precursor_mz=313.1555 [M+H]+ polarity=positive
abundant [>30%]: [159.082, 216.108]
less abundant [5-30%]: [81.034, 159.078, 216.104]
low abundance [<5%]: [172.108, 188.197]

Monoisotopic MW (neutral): 312.1474. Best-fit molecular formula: C18H20N2O3. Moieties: amide; benzene ring; furan. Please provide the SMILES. O=C(NCC(=O)NCc1ccco1)c1ccc2c(c1)CCCC2. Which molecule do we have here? N-[(furan-2-yl)methyl]-2-[(5,6,7,8-tetrahydronaphthalen-2-yl)formamido]acetamide. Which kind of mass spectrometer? Bruker timsTOF Pro 2. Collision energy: 20 eV. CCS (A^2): 255.2.
